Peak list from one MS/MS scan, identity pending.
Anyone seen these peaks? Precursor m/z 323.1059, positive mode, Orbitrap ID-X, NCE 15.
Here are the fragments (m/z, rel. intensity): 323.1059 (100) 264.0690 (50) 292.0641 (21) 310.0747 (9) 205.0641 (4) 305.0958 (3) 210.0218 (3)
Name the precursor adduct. [M+H]+. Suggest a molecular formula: C15H18N2O4S. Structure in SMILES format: CNC(=O)C1CCCN(S(=O)(=O)c2cccc3ccoc23)C1.
